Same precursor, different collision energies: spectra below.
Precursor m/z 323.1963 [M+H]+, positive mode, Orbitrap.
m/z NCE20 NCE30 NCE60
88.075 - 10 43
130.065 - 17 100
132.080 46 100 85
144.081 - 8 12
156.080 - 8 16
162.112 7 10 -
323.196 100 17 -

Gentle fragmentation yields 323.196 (C17H27N2O4+) as the main ion, while stronger fragmentation makes 130.065 (C9H8N+) the main ion.
{"formula": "C17H26N2O4", "smiles": "N(CCO)(CC(O)COC)CC(O)Cn1ccc2ccccc21", "name": "1-[(2-HYDROXY-3-METHOXYPROPYL)(2-HYDROXYETHYL)AMINO]-3-(1H-INDOL-1-YL)PROPAN-2-OL"}
